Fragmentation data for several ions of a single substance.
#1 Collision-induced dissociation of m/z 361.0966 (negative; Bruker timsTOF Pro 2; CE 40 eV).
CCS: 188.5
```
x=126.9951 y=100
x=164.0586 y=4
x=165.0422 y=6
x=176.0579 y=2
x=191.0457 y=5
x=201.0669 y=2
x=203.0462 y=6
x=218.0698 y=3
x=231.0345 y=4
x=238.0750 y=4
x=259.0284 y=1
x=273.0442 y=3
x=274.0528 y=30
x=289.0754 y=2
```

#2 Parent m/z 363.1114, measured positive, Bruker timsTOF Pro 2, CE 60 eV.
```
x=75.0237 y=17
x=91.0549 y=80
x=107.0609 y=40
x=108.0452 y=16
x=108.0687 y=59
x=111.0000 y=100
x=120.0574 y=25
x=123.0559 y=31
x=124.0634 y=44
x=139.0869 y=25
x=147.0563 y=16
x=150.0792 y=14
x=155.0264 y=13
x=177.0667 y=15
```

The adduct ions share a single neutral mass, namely 362.1039 from 361.0966 as [M-H]-, 362.1041 from 363.1114 as [M+H]+.
formula	C18H19ClN2O4
fragments	from the [M-H]- precursor, 273.0442 C14H10ClN2O2-, 191.0457 C9H7N2O3-, 164.0586 C8H8N2O2-, 126.9951 C6H4ClO-
smiles	COc1ccc(NC(C)=O)cc1NC(=O)C(C)Oc1cccc(Cl)c1
name	2-(3-chlorophenoxy)-N-(5-acetamido-2-methoxyphenyl)propanamide
